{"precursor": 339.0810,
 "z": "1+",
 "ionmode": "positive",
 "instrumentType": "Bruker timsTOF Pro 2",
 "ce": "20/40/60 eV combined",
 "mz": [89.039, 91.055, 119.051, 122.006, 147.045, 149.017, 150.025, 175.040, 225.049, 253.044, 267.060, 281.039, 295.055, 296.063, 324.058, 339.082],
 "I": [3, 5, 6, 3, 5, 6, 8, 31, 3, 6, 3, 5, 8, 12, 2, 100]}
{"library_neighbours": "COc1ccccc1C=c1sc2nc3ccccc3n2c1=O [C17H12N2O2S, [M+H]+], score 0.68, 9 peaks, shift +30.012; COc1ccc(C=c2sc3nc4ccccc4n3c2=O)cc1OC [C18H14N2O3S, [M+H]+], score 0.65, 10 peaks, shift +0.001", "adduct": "[M+H]+", "formula": "C18H14N2O3S", "diagnostic_ions": "91.055 = benzyl/tropylium", "smiles": "COc1cccc(C=c2sc3nc4ccccc4n3c2=O)c1OC"}
